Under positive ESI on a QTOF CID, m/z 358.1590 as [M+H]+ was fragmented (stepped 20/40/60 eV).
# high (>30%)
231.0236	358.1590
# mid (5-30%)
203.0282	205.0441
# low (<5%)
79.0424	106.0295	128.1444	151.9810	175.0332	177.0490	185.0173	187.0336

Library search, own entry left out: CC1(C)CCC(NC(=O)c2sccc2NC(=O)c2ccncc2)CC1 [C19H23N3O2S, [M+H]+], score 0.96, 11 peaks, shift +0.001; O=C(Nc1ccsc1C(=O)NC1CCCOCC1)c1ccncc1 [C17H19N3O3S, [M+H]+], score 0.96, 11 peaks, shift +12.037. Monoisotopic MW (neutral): 357.1511. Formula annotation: C19H23N3O2S. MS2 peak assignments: 205.0441 C10H9N2OS+, 203.0282 C10H7N2OS+, 151.9810 C6H2NO2S+. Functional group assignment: amide, pyridine, thiophene. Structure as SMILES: CCC1CCC(NC(=O)c2sccc2NC(=O)c2ccncc2)CC1.
